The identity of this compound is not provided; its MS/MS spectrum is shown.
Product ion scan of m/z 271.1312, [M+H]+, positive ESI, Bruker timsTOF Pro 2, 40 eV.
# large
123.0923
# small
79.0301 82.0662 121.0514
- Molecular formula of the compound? C13H14N6O
- Name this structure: 2-{5-[(1,3,5-trimethyl-1H-pyrazol-4-yl)methyl]-1,2,4-oxadiazol-3-yl}pyrazine
- Elucidated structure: Cc1nn(C)c(C)c1Cc1nc(-c2cnccn2)no1
